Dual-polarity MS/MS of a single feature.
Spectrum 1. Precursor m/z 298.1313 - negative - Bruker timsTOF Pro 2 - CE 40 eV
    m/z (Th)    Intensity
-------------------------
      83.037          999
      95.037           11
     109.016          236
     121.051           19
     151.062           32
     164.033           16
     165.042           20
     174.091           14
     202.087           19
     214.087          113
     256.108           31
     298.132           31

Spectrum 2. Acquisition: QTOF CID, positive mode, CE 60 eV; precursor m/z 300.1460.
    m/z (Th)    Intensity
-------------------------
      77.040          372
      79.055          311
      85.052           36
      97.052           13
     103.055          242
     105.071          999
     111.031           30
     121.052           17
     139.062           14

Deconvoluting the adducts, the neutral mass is 299.1386 from 298.1313 as [M-H]-; 299.1387 from 300.1460 as [M+H]+.
1. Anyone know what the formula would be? C15H17N5O2
2. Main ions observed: from the [M+H]+ precursor, 105.071 C8H9+, 103.055 C8H7+, 85.052 C2H5N4+, 79.055 C6H7+, 77.040 C6H5+
3. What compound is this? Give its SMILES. Cc1ccc(CN2CC(C(=O)Nc3nnc[nH]3)CC2=O)cc1
